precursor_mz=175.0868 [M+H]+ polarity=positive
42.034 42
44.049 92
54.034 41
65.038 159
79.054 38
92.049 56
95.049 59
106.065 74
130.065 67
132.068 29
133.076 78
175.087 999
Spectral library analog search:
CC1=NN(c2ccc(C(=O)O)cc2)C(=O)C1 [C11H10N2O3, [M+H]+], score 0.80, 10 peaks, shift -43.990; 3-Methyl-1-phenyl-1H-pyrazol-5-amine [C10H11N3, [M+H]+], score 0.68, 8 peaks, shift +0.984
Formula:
C10H10N2O
Assign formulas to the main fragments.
133.076 C8H9N2+; 106.065 C7H8N+; 44.049 C2H6N+
From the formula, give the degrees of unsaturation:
7
Which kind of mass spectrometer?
Orbitrap ID-X
Collision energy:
NCE 20/45/60 merged
